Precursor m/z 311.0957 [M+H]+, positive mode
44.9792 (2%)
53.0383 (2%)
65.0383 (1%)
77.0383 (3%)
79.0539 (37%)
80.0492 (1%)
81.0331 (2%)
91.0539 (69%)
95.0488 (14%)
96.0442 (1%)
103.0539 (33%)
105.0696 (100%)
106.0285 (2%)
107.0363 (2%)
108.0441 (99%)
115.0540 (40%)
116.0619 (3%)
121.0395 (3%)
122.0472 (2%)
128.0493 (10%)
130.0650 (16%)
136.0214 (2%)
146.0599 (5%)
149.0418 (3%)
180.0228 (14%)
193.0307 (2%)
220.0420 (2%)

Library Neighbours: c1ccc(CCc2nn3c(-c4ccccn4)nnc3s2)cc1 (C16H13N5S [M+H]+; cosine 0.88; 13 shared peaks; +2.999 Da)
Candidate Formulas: C16H14N4OS (-1.3 ppm), C9H17F3O8 (+2.8 ppm), C15H18O5S (+3.0 ppm), C12H17ClF2N2O3 (-3.7 ppm); 28 CHNOPSFCl formulas within 5 ppm
Formula: C16H14N4OS
Diagnostic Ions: 91.0539 = benzyl/tropylium, 77.0383 = phenyl
Smiles: Cc1occc1-c1nnc2sc(CCc3ccccc3)nn12
Name: 3-(2-methyl-3-furyl)-6-(2-phenylethyl)[1,2,4]triazolo[3,4-b][1,3,4]thiadiazole
Instrument: Orbitrap ID-X
Collision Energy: 60% (normalized)
